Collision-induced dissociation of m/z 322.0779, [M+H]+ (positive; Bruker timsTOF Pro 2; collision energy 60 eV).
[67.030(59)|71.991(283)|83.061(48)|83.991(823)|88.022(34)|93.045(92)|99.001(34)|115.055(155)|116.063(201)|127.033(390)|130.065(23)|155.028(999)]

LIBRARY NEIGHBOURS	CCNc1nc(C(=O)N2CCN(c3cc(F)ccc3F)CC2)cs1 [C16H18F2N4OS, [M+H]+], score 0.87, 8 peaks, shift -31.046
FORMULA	C15H16ClN3OS
FRAGMENTS	155.028 C6H7N2OS+; 127.033 C5H7N2S+; 116.063 C9H8+; 115.055 C9H7+; 99.001 C3H3N2S+; 83.991 C3H2NS+
GROUPS	amide, benzene ring, thiazole, aryl chloride
SMILES	CCNc1nc(C(=O)N2CCc3cc(Cl)ccc3C2)cs1
